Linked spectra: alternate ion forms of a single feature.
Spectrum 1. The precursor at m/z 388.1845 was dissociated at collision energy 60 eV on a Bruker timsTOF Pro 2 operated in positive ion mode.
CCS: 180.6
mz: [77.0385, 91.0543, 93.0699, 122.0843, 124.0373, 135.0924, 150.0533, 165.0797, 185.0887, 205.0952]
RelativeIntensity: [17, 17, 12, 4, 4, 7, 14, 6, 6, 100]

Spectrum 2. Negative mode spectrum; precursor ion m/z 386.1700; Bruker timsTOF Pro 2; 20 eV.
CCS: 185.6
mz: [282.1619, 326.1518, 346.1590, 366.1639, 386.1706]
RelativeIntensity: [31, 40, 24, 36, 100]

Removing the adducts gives 387.1772 from 388.1845 as [M+H]+, 387.1773 from 386.1700 as [M-H]-.
Q: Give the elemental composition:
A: C18H24F3N3O3
Q: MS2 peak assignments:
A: from the [M+H]+ precursor, 205.0952 C9H12F3N2+; 185.0887 C9H11F2N2+; 93.0699 C7H9+; 91.0543 C7H7+; 77.0385 C6H5+
Q: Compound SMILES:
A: O=C(NC1CC2CC(C(=O)O)CC21)C(C)c1c(C)nn(CC(F)(F)F)c1C
